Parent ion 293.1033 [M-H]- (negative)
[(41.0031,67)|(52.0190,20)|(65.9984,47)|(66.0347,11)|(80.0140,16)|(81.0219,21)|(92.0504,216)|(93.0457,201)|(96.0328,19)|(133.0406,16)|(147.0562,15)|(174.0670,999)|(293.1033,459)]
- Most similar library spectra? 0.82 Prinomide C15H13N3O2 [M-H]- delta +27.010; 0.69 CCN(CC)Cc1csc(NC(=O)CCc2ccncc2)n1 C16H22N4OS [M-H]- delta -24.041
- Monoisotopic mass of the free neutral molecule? 294.1117
- Top-ranked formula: C16H14N4O2
- Best-matching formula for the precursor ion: C16H13N4O2-
- Substructures: amide; benzene ring; pyridine; pyrazole
- Any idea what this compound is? DMT1 blocker 1
- Report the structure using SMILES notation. Cc1[nH]n(-c2ccccn2)c(=O)c1C(=O)Nc1ccccc1
- Instrument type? Orbitrap ID-X, MSn scans merged into one pseudo-MS2
- Collision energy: merged NCE 20/40/45/60
